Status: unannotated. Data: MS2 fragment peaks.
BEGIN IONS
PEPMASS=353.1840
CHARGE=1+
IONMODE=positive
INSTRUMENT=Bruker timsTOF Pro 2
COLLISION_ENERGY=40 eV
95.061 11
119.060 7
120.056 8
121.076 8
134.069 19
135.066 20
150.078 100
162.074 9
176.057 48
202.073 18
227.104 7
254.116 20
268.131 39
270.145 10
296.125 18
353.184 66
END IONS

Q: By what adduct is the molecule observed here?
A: [M+H]+
Q: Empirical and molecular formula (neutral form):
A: C17H20N8O
Q: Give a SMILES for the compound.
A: Cc1nnc2ccc(NC3CC(=O)N(C4CC4)C3c3ccnn3C)nn12
